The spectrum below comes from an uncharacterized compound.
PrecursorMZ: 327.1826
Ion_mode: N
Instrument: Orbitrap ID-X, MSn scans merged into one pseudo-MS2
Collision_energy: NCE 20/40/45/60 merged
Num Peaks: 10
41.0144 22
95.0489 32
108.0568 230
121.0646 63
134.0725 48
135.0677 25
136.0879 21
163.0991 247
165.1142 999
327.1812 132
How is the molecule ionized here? [M-H]-. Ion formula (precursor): C18H23N4O2-. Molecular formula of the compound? C18H24N4O2. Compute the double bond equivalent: 9. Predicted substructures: amide; methoxy; benzene ring; piperidine. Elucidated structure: COc1cccc(CCC(=O)N2CCC(c3n[nH]c(C)n3)CC2)c1. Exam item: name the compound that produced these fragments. 3-(3-METHOXYPHENYL)-1-[4-(5-METHYL-4H-1,2,4-TRIAZOL-3-YL)PIPERIDIN-1-YL]PROPAN-1-ONE.
